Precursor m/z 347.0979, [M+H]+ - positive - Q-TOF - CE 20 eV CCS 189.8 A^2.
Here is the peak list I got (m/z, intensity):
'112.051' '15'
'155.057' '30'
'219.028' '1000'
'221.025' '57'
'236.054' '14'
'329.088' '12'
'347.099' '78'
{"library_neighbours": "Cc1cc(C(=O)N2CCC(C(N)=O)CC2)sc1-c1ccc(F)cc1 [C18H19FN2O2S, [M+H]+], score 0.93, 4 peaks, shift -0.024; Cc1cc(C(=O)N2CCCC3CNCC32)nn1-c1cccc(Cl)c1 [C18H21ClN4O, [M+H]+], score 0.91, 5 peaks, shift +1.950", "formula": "C16H15FN4O2S", "name": "4-(4-fluorophenyl)-5-methyl-N-[2-(5-oxo-4,5-dihydro-1H-1,2,4-triazol-3-yl)ethyl]thiophene-2-carboxamide", "smiles": "Cc1sc(C(=O)NCCc2n[nH]c(=O)[nH]2)cc1-c1ccc(F)cc1"}
